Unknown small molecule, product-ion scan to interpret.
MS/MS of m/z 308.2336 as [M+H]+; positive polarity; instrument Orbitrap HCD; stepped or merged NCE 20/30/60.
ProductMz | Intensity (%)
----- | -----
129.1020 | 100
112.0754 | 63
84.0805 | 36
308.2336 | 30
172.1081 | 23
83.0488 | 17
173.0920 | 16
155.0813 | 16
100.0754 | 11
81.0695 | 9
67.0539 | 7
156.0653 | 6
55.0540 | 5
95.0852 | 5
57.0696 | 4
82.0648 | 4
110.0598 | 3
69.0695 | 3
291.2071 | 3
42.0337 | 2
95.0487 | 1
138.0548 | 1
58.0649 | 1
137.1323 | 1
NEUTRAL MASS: 307.2260
FORMULA: C17H29N3O2
SMILES: CC1CN(C(=O)NC2CCC3CCCCC3C2)CC1C(N)=O
